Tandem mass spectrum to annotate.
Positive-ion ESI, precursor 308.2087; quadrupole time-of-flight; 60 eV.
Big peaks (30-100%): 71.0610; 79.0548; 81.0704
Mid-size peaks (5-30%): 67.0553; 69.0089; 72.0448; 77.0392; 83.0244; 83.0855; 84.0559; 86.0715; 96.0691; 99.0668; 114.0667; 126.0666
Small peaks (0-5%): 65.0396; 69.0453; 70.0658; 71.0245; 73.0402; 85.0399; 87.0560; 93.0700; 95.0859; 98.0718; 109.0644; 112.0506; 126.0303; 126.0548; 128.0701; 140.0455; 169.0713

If [M+H]+ is correct, the neutral compound is 308.2087 - 1.0073 = 307.2014 Da.
10 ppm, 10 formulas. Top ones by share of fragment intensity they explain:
C12H26FN5O3 -1.8 ppm, 78%
C15H25N5O2 +1.9 ppm, 100%
C10H23F2N9 -9.8 ppm, 90%
C13H24F3N5 +9.9 ppm, 85%
Discriminating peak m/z 69.0089: C15H25N5O2 explains as C2HN2O+; C10H23F2N9 has no candidate.
Note: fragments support C15H25N5O2 best. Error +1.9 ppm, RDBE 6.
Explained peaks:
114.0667 C4H8N3O+, loss of C11H18N2O
81.0704 C6H9+, loss of C9H17N5O2
79.0548 C6H7+, loss of C9H19N5O2
77.0392 C6H5+, loss of C9H21N5O2
71.0610 C3H7N2+, loss of C12H19N3O2
Substructure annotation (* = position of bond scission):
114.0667 *c1nc(N(C)C)no1
81.0704 *C1CCCCC1
The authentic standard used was 3-[(1R,2S)-2-cyclohexylcyclopropyl]-1-{[3-(dimethylamino)-1,2,4-oxadiazol-5-yl]methyl}urea, C15H25N5O2, SMILES CN(C)c1noc(CNC(=O)NC2CC2C2CCCCC2)n1.
Configuration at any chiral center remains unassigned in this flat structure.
